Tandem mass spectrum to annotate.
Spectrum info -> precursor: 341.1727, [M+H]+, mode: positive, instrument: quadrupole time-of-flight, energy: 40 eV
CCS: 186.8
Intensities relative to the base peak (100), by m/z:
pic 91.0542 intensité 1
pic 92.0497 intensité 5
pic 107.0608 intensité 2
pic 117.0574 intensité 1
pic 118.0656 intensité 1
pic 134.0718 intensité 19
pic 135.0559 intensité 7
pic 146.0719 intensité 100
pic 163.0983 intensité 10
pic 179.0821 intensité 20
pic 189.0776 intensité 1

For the [M+H]+ case the neutral comes to 341.1727 - 1.0073 = 340.1654 Da.
50 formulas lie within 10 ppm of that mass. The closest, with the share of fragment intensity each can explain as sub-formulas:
C17H20N6O2 +1.9 ppm, 100%
C12H21ClN10 +4.4 ppm, 100%
C16H24N2O6 +5.8 ppm, 100%
Coverage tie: C17H20N6O2 and C12H21ClN10. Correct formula C17H20N6O2, mass error +1.9 ppm, RDBE 11.
MS2 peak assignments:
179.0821 C9H11N2O2+, loss of C8H10N4
163.0983 C8H11N4+, loss of C9H10N2O2
146.0719 C8H8N3+, loss of C9H13N3O2
135.0559 C7H7N2O+, loss of C10H14N4O
134.0718 C7H8N3+, loss of C10H13N3O2
92.0497 C6H6N+, loss of C11H15N5O2
Fragments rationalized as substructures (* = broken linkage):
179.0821 *C(=O)c1n[nH]c2c1CC(C)OC2C
163.0983 *NCc1nnc2ccc(C)cn12
146.0719 *Cc1nnc2ccc(C)cn12
134.0718 *c1nnc2ccc(C)cn12
What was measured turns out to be Cc1ccc2nnc(CNC(=O)c3n[nH]c4c3CC(C)OC4C)n2c1, i.e. C17H20N6O2.
